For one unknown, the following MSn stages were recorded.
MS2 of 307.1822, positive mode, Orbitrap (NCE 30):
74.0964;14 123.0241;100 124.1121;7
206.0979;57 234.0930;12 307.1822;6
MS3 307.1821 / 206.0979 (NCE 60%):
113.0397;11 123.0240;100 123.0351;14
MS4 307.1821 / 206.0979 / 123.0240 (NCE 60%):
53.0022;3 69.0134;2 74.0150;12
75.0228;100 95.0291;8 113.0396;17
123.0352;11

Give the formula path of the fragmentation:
C17H24FN2O2+, minus C5H11NO gives C12H13FNO+, minus C5H9N gives C7H4FO+
ADDUCT: [M+H]+
FORMULA: C17H23FN2O2
SMILES: CCCCNC(=O)C1CCN(C(=O)c2ccccc2F)CC1
